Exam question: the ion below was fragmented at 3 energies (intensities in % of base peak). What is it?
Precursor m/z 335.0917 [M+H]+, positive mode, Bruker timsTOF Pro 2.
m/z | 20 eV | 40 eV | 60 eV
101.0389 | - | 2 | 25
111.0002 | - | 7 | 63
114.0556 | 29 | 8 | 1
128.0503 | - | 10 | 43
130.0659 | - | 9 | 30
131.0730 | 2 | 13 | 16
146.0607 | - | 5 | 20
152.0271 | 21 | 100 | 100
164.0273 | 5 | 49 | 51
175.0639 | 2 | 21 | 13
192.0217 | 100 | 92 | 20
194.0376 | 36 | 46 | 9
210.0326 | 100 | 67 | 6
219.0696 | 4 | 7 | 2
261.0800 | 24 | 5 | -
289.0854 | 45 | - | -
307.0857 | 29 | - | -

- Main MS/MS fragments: 289.0854 C14H14ClN4O+; 114.0556 C5H8NO2+; 111.0002 C6H4Cl+
- Deduce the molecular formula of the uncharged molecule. C15H15ClN4O3
- Substance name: 1-[1-(2-chlorophenyl)-5-methyl-1H-1,2,3-triazole-4-carbonyl]pyrrolidine-2-carboxylic acid
- Inferred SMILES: Cc1c(C(=O)N2CCCC2C(=O)O)nnn1-c1ccccc1Cl
